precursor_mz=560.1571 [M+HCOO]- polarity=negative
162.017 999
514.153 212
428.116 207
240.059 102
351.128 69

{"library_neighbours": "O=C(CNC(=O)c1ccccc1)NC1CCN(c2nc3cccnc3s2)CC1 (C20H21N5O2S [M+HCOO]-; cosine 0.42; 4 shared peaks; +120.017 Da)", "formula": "C27H25ClF3N3O2", "precursor_ion": "C28H26ClF3N3O4-", "fragments": "514.153 C27H24ClF3N3O2-, 240.059 C15H11ClN-, 162.017 C6H3F3NO-", "class": "Phenylpropanoids and polyketides / Stilbenes", "smiles": "CC(NC(=O)C(C)(C)Oc1ccc(C(F)(F)F)cn1)C(Cc1ccc(Cl)cc1)c1cccc(C#N)c1", "instrument": "Orbitrap ID-X", "collision_energy": "NCE 20"}
